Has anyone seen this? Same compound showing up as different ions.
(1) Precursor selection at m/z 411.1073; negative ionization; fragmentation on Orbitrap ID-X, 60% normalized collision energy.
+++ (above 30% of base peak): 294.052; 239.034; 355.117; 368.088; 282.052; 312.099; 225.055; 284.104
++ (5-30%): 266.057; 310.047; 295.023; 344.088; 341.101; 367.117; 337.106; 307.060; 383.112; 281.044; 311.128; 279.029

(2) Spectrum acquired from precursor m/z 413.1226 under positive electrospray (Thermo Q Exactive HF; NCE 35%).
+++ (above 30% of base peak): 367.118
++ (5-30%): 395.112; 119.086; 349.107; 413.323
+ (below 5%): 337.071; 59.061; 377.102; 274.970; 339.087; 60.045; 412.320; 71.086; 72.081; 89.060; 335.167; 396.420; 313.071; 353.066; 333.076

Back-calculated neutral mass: 412.1146 from 411.1073 as [M-H]-, 412.1153 from 413.1226 as [M+H]+.
Formula	C22H20O8
Fragments	from the [M-H]- precursor, 368.088 C20H16O7-, 355.117 C20H19O6-, 294.052 C17H10O5-, 282.052 C16H10O5-, 239.034 C14H7O4-
Smiles	CC(C)(O)CCc1ccc(O)c2c(=O)c3c(O)c4c(cc3oc12)OC1OC=CC41O
Name	Austocystin D
